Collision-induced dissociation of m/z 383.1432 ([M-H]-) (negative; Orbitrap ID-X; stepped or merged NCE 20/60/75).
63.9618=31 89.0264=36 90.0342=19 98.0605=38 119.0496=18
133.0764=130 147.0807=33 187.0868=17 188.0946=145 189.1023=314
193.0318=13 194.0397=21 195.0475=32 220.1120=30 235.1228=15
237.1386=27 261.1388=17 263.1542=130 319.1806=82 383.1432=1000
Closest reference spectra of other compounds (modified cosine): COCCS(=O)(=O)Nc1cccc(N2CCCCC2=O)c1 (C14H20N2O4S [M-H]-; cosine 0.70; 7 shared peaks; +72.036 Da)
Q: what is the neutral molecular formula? C21H24N2O3S
Suggested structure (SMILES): O=C1CCCCN1c1cccc(NS(=O)(=O)c2ccc3c(c2)CCCC3)c1
